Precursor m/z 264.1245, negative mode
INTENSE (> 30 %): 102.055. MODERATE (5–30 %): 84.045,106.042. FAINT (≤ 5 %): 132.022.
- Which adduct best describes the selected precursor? [M-H]-
- Determine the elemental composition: C14H19NO4
- Fragment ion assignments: 106.042 C7H6O-, 102.055 C4H8NO2-, 84.045 C4H6NO-
- Structural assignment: CCOc1ccc(CC(=O)NCCCC(=O)O)cc1
- Instrument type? Bruker timsTOF Pro 2
- Which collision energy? 40 eV
- CCS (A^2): 227.8
